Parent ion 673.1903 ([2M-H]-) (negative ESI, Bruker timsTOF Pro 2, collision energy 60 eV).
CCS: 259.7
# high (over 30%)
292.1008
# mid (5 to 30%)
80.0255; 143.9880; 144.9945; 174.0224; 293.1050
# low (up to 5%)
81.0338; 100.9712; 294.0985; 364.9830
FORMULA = C16H19NO5S
FRAGMENTS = 292.1008 C15H18NO3S-; 174.0224 C6H8NO3S-; 143.9880 C5H4O3S-; 81.0338 C5H5O-; 80.0255 C5H4O-
GROUPS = carboxylic acid, sulfonamide, benzene ring, furan
NAME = 5-methyl-4-{methyl[(1R)-1-(2-methylphenyl)ethyl]sulfamoyl}furan-2-carboxylic acid
SMILES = CC(c1ccccc1C)N(C)S(=O)(=O)c1cc(C(=O)O)oc1C
